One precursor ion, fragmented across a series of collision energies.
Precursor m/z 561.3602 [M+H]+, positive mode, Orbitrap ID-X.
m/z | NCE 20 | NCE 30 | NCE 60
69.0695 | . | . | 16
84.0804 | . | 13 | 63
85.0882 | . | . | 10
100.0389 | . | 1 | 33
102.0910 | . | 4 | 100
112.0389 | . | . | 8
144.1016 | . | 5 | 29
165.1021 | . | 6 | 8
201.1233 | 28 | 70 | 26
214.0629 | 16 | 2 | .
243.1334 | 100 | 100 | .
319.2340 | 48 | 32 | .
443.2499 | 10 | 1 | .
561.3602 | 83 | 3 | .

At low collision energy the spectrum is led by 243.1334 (C11H19N2O4+); at high energy, 102.0910 (C5H12NO+) takes over.
Give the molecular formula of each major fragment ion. 319.2340 C14H31N4O4+; 243.1334 C11H19N2O4+; 201.1233 C9H17N2O3+; 144.1016 C7H14NO2+; 102.0910 C5H12NO+; 100.0389 C4H6NO2+; 85.0882 C5H11N+; 84.0804 C5H10N+. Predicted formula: C25H48N6O8. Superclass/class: Organic acids and derivatives > Carboxylic acids and derivatives > Carboxylic acid derivatives. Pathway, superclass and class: Fatty acids / Fatty amides / N-acyl amines. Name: deferoxamine. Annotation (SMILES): O=C(CCC(=O)NCCCCCN(O)C(C)=O)N(O)CCCCCNC(=O)CCC(=O)N(O)CCCCCN.
